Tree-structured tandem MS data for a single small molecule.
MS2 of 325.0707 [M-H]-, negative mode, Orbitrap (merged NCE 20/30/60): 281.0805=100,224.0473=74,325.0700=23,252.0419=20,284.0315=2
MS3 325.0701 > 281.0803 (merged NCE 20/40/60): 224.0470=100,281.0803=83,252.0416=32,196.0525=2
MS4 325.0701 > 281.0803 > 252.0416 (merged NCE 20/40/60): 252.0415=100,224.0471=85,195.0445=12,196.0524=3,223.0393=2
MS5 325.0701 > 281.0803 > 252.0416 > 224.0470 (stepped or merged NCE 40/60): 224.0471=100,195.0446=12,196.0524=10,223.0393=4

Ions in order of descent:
C18H13O6- -(CO2)-> C17H13O4- -(C2H5)-> C15H8O4- -(CO)-> C14H8O3-
formula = C18H14O6
class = Anthracenes / Anthracenecarboxylic acids and derivatives
smiles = CCCc1c(C(=O)O)cc2c(c1O)C(=O)c1c(O)cccc1C2=O
